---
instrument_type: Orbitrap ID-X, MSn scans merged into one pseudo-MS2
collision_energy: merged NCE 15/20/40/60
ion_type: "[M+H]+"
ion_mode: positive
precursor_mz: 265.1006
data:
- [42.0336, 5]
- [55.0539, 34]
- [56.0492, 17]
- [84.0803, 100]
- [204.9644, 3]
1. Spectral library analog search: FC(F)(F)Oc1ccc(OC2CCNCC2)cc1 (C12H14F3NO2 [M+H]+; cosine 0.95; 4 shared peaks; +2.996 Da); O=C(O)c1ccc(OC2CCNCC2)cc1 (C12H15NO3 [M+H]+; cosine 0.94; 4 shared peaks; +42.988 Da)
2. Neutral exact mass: 264.0932
3. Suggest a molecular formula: C13H16N2O2S
4. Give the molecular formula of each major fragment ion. 84.0803 C5H10N+; 56.0492 C3H6N+; 55.0539 C4H7+; 42.0336 C2H4N+
5. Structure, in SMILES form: COc1ccc2nc(OC3CCNCC3)sc2c1
